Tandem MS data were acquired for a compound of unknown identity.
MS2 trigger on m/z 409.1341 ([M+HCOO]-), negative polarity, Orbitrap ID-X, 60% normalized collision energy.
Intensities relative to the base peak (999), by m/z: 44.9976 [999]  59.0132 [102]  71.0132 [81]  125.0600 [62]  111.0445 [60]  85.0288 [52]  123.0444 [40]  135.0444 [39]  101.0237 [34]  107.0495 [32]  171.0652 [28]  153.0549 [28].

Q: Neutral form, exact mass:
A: 364.1369
Q: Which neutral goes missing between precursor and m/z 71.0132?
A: C13H22O10
Q: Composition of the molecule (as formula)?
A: C15H24O10
Q: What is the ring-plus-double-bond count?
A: 4
Q: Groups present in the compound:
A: alcohol; glycoside; epoxide
Q: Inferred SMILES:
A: OCC1OC(OC2OCCC3C(O)C4OC4(CO)C23)C(O)C(O)C1O
Q: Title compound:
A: Dihydrocatalpol
